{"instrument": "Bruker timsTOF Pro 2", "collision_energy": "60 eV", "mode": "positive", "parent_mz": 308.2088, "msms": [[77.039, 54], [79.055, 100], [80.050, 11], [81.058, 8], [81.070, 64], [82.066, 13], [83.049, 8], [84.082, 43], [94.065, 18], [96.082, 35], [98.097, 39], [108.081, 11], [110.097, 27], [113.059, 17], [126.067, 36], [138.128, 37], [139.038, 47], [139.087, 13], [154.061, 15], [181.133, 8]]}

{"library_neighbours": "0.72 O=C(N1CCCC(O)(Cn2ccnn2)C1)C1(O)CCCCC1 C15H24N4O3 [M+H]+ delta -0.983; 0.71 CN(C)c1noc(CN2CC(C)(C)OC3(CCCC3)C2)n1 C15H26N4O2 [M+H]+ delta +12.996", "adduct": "[M+H]+", "candidate_formulas": "C15H25N5O2 (+2.3 ppm), C13H30N3O3P (-3.1 ppm), C15H33NOS2 (+3.8 ppm), C14H29NO6 (+6.6 ppm), C12H29N5O2S (-8.7 ppm); 9 CHNOPSFCl formulas within 10 ppm", "formula": "C15H25N5O2", "fragments": "139.038 C5H5N3O2+, 138.128 C9H16N+, 126.067 C5H8N3O+, 98.097 C6H12N+, 84.082 C5H10N+, 81.070 C6H9+, 79.055 C6H7+, 77.039 C6H5+", "diagnostic_ions": "84.082 = tetrahydropyridinium (piperidine type)", "smiles": "C(=O)(NCC1CCCCN1C1CC1)Nc1cn(C)nc1OC"}
